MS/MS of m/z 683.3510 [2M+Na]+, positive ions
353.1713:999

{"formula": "C16H22N6O2", "instrument": "Bruker timsTOF Pro 2", "collision_energy": "60 eV", "ccs": "264.0"}
